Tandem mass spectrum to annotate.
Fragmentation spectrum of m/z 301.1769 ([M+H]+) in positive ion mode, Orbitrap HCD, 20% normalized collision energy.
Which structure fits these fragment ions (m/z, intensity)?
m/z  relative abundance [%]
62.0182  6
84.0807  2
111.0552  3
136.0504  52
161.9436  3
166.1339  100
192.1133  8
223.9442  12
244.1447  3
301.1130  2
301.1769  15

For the [M+H]+ case the neutral comes to 301.1769 - 1.0073 = 300.1696 Da.
Considering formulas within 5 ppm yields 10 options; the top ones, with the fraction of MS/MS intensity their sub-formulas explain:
C15H20N6O -0.8 ppm, 89%
C7H22ClFN10 -1.7 ppm, 87%
C12H21FN6O2 -4.6 ppm, 89%
Rather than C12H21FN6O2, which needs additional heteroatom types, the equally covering C15H20N6O is selected (-0.8 ppm, RDBE 9).
Product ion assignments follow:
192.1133 C10H14N3O+, loss of C5H7N3
166.1339 C9H16N3+, loss of C6H5N3O
136.0504 C6H6N3O+, loss of C9H15N3
111.0552 C5H7N2O+, loss of C10H14N4
Portions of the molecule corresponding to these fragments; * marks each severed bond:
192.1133 *C(=O)N1CCC(c2cnn(C)c2)CC1
166.1339 *N1CCC(c2cnn(C)c2)CC1
136.0504 *C(=O)Nc1ccnc(C)n1
Record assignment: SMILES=Cc1nccc(NC(=O)N2CCC(c3cnn(C)c3)CC2)n1; formula=C15H20N6O
